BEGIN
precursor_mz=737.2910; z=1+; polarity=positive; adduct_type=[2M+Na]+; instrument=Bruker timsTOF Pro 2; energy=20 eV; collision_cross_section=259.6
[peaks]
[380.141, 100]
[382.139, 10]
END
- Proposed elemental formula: C19H23N3O2S
- State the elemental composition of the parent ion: C38H46N6NaO4S2+
